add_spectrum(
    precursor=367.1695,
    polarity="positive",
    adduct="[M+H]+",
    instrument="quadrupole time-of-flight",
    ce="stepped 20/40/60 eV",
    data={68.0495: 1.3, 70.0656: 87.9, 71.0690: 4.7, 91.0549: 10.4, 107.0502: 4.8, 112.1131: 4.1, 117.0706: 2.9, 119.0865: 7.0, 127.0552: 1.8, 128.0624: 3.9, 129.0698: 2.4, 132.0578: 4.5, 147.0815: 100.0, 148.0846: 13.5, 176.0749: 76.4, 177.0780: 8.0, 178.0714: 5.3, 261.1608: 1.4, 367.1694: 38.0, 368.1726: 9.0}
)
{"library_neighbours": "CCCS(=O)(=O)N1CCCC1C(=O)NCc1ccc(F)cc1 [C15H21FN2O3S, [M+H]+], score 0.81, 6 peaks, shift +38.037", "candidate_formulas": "C18H26N2O4S (+2.4 ppm), C11H23FN8O3S (+6.7 ppm), C9H25F3N8S2 (+7.2 ppm), C24H21F3 (+7.3 ppm), C17H29F2O2PS (+7.7 ppm); 75 CHNOPSFCl formulas within 10 ppm", "formula": "C18H26N2O4S", "diagnostic_ions": "107.0502 = hydroxybenzyl, 91.0549 = benzyl/tropylium, 70.0656 = pyrrolinium (proline/pyrrolidine immonium)", "groups": "amide; sulfonamide; benzene ring; pyrrolidine", "smiles": "CCCS(=O)(=O)N1CCCC1C(=O)NCCc1ccc2c(c1)CCO2"}
